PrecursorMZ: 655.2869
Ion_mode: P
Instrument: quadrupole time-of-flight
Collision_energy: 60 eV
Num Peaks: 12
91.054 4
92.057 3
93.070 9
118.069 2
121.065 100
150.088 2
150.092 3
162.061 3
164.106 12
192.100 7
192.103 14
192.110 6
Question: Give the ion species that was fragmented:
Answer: [2M+H]+
Question: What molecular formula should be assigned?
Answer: C18H18FN3O2
Question: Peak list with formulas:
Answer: 164.106 C10H14NO+, 93.070 C7H9+, 91.054 C7H7+
Question: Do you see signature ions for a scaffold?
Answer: 91.054 = benzyl/tropylium
Question: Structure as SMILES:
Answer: CN(C)C(=O)COc1cccc(CNc2cccc(F)c2C#N)c1
